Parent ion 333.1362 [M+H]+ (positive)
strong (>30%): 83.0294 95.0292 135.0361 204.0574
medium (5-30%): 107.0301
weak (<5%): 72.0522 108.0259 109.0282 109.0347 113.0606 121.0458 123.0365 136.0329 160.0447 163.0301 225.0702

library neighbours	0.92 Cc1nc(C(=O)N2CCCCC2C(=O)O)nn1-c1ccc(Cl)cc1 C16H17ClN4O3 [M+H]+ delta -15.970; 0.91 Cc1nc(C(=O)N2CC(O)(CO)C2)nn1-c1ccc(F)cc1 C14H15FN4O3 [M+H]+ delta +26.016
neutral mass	332.1285
candidate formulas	C16H17FN4O3 (+1.4 ppm), C10H18FN8O2P (+4.5 ppm), C8H22ClFN8OS (-6.2 ppm); 66 CHNOPSFCl formulas within 10 ppm
formula	C16H17FN4O3
rdbe	10
smiles	COC(=O)C1CC(NC(=O)c2nc(C)n(-c3ccc(F)cc3)n2)C1
instrument	Bruker timsTOF Pro 2
collision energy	60 eV
ccs	187.5
